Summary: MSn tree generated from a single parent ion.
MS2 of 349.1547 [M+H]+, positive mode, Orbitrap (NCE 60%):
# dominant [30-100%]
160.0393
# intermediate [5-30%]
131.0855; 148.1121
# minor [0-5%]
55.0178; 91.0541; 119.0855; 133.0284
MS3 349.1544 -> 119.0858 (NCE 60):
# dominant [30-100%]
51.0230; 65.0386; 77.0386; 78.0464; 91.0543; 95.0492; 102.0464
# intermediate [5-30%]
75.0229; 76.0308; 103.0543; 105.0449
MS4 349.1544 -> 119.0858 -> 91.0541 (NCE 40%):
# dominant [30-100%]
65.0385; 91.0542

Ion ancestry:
C21H21N2O3+ -(C12H10N2O3)-> C9H11+ -(C2H4)-> C7H7+
Q: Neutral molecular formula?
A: C21H20N2O3
Q: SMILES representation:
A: CC1CN(C(=O)CCN2C(=O)c3ccccc3C2=O)Cc2ccccc21
